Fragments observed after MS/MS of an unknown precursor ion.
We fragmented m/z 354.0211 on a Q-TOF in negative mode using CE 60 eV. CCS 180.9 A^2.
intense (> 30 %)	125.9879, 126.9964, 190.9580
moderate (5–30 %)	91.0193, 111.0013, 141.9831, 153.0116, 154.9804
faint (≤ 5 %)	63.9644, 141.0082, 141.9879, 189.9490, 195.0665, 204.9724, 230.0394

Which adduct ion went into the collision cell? [M-H]-
Which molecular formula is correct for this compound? C15H14ClNO5S
Identify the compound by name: 2-[4-(4-chloro-3-methoxybenzenesulfonamido)phenyl]acetic acid
Identify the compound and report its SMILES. c1(NS(=O)(=O)c2ccc(Cl)c(OC)c2)ccc(CC(=O)O)cc1
